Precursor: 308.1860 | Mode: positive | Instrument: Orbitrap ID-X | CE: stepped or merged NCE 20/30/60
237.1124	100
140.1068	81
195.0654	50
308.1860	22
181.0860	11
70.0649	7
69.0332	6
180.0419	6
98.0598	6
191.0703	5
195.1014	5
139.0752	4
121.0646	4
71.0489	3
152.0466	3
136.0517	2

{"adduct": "[M+H]+", "candidate_formulas": "C10H25N7O2S (-1.0 ppm), C17H25NO4 (+1.2 ppm), C18H21N5 (-3.2 ppm), C12H26ClN5O2 (+4.0 ppm); 8 CHNOPSFCl formulas within 5 ppm", "formula": "C17H25NO4", "diagnostic_ions": "70.0649 = pyrrolinium (proline/pyrrolidine immonium)", "class": "Carbonyl compounds", "smiles": "COc1cc(OC)c(C(=O)CCCN2CCCC2)c(OC)c1", "name": "Buflomedil"}
